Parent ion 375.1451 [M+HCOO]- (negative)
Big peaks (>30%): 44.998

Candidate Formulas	C19H22O5 (+0.5 ppm), C10H24F2N6S2 (-0.9 ppm), C13H28Cl2N2O3 (-2.4 ppm), C20H23FOS (+4.6 ppm); 24 CHNOPSFCl formulas within 5 ppm
Formula	C19H22O5
Class	Prenol lipids / Terpene lactones
Smiles	CC1=CC(=O)CC2C1(O)CCC(C)C21CC(c2ccoc2)OC1=O
Name	5'-(furan-3-yl)-4a-hydroxy-4,7-dimethylspiro[5,6,7,8a-tetrahydro-1H-naphthalene-8,3'-oxolane]-2,2'-dione
Reported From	Croton schiedeanus
Instrument	Orbitrap ID-X
Collision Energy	NCE 60%
